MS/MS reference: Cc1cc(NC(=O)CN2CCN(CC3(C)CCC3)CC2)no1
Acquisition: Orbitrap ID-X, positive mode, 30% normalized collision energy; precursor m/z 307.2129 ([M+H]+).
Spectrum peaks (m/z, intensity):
{m/z 55.054 intensité 205 <C4H7+>, m/z 70.065 intensité 43 <C4H8N+>, m/z 83.085 intensité 114 <C6H11+>, m/z 99.055 intensité 31 <C4H7N2O+>, m/z 99.091 intensité 999 <C5H11N2+>, m/z 139.050 intensité 30 <C6H7N2O2+>, m/z 180.102 intensité 35, m/z 181.170 intensité 360 <C11H21N2+>, m/z 183.124 intensité 37 <C8H15N4O+>, m/z 225.135 intensité 417 <C10H17N4O2+>, m/z 307.213 intensité 378 <C16H27N4O2+>}
